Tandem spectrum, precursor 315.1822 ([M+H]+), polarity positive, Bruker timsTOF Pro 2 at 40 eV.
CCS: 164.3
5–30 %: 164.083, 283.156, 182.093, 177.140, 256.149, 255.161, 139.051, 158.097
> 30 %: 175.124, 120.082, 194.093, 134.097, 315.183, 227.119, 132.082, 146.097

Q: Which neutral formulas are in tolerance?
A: C10H22N10S (-0.1 ppm), C8H24FN8O2P (+1.7 ppm), C17H22N4O2 (+2.1 ppm), C14H28F2O3S (+7.0 ppm), C15H21F3N4 (+9.8 ppm); 28 CHNOPSFCl formulas within 10 ppm
Q: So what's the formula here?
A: C17H22N4O2
Q: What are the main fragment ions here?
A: 283.156 C16H19N4O+; 194.093 C9H12N3O2+; 175.124 C11H15N2+; 164.083 C8H10N3O+; 146.097 C10H12N+; 134.097 C9H12N+; 132.082 C9H10N+; 120.082 C8H10N+
Q: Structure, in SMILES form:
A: COCc1nc(O)cc(N2CCC(c3ccc(C)nc3)CC2)n1
